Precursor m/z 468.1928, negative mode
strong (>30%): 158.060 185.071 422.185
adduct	[M+HCOO]-
formula	C27H25N3O2
fragments	422.185 C27H24N3O2-
rdbe	17
class	Isoquinolines and derivatives / Isoquinolones and derivatives
smiles	c1cccc2c(CCNC(=O)C3c4ccccc4C(=O)N(C)C3c3ccccc3)c[nH]c12
instrument	Orbitrap ID-X
collision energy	NCE 15/20/60 merged
